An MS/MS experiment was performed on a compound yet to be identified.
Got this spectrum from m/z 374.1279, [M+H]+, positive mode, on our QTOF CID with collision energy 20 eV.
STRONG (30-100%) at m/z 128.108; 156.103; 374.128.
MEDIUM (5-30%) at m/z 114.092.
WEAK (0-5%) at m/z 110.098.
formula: C19H20ClN3O3
smiles: Cc1cc(Cl)c2c(c1)c(=O)c(C#N)cn2CC(=O)N1CC(C)OC(C)C1
name: 8-chloro-1-[2-(2,6-dimethylmorpholin-4-yl)-2-oxoethyl]-6-methyl-4-oxo-1,4-dihydroquinoline-3-carbonitrile
